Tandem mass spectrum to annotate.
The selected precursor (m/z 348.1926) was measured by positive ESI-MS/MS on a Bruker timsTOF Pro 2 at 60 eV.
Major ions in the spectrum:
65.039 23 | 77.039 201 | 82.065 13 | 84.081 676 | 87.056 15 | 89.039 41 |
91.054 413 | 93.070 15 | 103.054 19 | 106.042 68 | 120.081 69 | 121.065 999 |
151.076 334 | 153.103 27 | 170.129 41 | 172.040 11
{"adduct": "[M+H]+", "formula": "C18H25N3O4", "smiles": "COc1ccc(CC(=O)N2CCCC(N3CCNC3=O)C2)c(OC)c1"}
